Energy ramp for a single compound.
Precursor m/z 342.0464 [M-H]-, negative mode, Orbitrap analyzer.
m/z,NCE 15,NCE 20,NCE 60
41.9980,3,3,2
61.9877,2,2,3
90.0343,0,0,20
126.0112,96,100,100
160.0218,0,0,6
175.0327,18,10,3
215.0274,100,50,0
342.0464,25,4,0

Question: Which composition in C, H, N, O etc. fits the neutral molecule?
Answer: C17H14ClN3OS
Question: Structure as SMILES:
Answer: O=C(NCc1ccnc(-c2cccs2)c1)Nc1ccccc1Cl
